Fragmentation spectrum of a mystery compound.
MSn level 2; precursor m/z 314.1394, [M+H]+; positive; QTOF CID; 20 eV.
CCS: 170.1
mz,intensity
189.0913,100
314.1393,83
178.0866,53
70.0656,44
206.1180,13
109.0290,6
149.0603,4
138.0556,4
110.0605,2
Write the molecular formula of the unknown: C18H19NO4. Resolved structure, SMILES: C1CCC(c2cccc3c2OCCO3)N1C(=O)Cc1ccoc1.
